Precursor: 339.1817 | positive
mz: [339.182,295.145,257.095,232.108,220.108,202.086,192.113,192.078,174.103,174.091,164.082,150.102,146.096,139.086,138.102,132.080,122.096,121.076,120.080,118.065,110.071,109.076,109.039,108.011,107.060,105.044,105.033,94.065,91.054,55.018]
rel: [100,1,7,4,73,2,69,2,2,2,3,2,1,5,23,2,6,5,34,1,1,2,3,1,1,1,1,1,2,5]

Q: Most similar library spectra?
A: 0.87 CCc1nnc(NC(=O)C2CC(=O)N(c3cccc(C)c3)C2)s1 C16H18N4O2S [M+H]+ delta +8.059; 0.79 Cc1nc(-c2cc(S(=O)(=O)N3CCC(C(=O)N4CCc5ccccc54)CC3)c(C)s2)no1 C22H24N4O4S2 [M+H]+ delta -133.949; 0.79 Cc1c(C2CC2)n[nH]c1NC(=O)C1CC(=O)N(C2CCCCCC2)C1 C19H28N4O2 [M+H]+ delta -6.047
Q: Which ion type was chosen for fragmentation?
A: [M+H]+
Q: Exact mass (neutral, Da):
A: 338.1743
Q: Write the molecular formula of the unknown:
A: C19H22N4O2
Q: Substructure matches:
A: amide; lactam; benzene ring; pyrazole
Q: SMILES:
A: Cc1ccc(N2CC(C(=O)Nc3c4c(nn3C)CCC4)CC2=O)cc1
Q: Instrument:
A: Orbitrap ID-X
Q: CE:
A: NCE 20/30/60 merged
